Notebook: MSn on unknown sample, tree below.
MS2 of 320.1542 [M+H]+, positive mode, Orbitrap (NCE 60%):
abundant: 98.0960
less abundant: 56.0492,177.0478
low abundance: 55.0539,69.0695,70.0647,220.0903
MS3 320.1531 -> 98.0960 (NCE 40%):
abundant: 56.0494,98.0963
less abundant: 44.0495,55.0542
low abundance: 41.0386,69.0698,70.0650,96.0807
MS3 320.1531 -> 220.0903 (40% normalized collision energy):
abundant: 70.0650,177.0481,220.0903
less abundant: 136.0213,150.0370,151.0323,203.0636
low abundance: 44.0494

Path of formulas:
C15H22N5OS+ -(C9H10N4OS)-> C6H12N+
Which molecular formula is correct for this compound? C15H21N5OS. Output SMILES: COc1ccc(-c2nnc(SCCN3CCCC3)n2N)cc1.
